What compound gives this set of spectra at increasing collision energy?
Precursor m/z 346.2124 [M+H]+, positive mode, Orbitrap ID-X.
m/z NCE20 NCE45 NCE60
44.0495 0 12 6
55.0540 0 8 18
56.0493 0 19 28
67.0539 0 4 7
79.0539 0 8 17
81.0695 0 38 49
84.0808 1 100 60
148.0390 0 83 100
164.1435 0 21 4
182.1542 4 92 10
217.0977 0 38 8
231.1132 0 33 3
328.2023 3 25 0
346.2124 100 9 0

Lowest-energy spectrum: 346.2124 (C19H28N3O3+) on top. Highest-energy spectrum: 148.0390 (C8H6NO2+) on top.
Interpreted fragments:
328.2023 C19H26N3O2+; 231.1132 C13H15N2O2+; 217.0977 C12H13N2O2+; 182.1542 C11H20NO+; 164.1435 C11H18N+; 148.0390 C8H6NO2+; 84.0808 C5H10N+; 81.0695 C6H9+
Which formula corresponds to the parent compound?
C19H27N3O3
Output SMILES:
N1(C2CCCCC2O)CCC(NC(=O)c2cccc(C(N)=O)c2)CC1
